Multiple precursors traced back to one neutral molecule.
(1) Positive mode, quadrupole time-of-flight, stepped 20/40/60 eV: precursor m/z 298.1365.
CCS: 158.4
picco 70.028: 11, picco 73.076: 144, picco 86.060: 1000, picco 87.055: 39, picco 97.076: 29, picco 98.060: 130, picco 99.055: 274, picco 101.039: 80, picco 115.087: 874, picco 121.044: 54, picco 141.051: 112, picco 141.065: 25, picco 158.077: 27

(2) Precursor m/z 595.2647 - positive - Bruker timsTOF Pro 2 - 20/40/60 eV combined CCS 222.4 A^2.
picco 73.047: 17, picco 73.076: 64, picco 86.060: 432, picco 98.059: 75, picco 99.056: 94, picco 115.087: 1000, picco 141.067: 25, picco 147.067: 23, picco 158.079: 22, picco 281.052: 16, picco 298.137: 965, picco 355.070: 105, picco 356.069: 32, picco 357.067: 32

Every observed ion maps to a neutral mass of 297.1292 from 298.1365 as [M+H]+; 297.1287 from 595.2647 as [2M+H]+.
Q: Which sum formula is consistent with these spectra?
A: C14H17F2N3O2
Q: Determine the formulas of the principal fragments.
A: from the [M+H]+ precursor, 115.087 C5H11N2O+; 99.055 C4H7N2O+; 98.060 C5H8NO+; 86.060 C4H8NO+; 73.076 C3H9N2+
Q: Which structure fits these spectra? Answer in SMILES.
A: C1CN(C(=O)NCCc2cc(F)ccc2F)CCNC1=O
